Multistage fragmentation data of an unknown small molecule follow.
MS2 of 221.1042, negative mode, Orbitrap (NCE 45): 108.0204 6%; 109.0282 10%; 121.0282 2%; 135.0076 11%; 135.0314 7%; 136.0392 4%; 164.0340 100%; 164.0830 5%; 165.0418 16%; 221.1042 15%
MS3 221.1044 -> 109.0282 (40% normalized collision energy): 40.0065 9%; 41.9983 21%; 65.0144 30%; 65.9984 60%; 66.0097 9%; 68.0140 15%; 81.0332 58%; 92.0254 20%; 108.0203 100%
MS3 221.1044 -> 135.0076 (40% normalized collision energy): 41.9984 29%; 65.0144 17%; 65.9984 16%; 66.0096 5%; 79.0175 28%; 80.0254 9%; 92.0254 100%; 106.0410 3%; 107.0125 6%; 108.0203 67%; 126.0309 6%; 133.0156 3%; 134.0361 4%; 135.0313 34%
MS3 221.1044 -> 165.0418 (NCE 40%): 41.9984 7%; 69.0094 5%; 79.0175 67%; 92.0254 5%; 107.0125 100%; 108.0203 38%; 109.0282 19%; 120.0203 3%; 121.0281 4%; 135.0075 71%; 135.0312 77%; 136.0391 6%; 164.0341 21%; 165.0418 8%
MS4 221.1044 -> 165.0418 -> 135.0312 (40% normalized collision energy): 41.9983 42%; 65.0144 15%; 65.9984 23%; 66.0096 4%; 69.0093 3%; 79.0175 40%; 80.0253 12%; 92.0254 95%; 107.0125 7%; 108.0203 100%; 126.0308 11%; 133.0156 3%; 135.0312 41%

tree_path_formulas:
C10H13N4O2- -(C5H12N)-> C5HN3O2-
C10H13N4O2- -(C4H8)-> C6H5N4O2- -(CH2O)-> C5H3N4O-
1. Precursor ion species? [M-H]-
2. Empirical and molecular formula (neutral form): C10H14N4O2
3. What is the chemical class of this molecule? Organoheterocyclic compounds > Imidazopyrimidines > Purines and purine derivatives
4. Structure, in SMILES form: CC(C)Cn1c(=O)n(C)c(=O)c2[nH]cnc21
5. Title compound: 3-Isobutyl-1-methylxanthine
